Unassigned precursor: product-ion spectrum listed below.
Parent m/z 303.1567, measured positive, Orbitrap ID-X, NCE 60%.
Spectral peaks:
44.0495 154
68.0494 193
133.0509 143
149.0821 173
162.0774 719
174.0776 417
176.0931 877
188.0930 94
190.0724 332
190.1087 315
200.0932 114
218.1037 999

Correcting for [M+H]+, the parent compound comes out at 303.1567 - 1.0073 = 302.1494 Da.
Formula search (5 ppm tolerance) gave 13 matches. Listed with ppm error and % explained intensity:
C14H18N6O2 +1.0 ppm, 100%
C14H26N2OS2 +2.5 ppm, 37%
C9H19ClN10 +3.8 ppm, 41%
Checked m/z 200.0932 again - fits C10H10N5+ under C14H18N6O2, nothing fits under C9H19ClN10.
The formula C14H18N6O2 best accounts for the observed fragments, at +1.0 ppm and RDBE 9.
What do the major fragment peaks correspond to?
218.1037 C10H12N5O+, loss of C4H7NO
190.1087 C9H12N5+, loss of C5H7NO2
190.0724 C8H8N5O+, loss of C6H11NO
176.0931 C8H10N5+, loss of C6H9NO2
174.0776 C8H8N5+, loss of C6H11NO2
162.0774 C7H8N5+, loss of C7H11NO2
133.0509 C6H5N4+, loss of C8H14N2O2
68.0494 C4H6N+, loss of C10H13N5O2
44.0495 C2H6N+, loss of C12H13N5O2
Solution: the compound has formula C14H18N6O2 and SMILES Cn1ncc2c(N3CCOC(C(=O)NC4CC4)C3)ncnc21.
Without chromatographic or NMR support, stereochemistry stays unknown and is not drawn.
